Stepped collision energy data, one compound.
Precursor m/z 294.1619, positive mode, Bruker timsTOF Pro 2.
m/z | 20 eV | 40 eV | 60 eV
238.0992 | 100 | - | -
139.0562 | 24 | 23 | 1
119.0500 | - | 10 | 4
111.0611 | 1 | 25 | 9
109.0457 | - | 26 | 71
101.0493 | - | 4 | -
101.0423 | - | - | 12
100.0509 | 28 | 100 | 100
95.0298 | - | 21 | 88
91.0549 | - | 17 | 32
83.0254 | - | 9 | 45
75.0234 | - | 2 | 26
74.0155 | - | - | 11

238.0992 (C11H13FN3O2+) rules the low-energy spectrum, and 100.0509 (C3H6N3O+) rules the high-energy one.
Precursor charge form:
[M+H]+
Which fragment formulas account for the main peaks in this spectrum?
238.0992 C11H13FN3O2+, 139.0562 C8H8FO+, 111.0611 C7H8F+, 109.0457 C7H6F+, 100.0509 C3H6N3O+, 95.0298 C6H4F+, 75.0234 C6H3+
Formula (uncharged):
C15H20FN3O2
Connectivity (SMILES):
Cc1nn(C(C)(C)C)c(=O)n1CCOc1ccc(F)cc1
